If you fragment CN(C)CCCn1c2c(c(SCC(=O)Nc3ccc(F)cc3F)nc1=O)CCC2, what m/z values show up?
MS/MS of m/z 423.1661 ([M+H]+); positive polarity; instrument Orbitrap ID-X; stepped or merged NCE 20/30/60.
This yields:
84.0805;1.00|86.0961;0.86|294.1270;0.43|58.0648;0.32|423.1662;0.13|378.1084;0.09|195.0585;0.05|221.0742;0.05
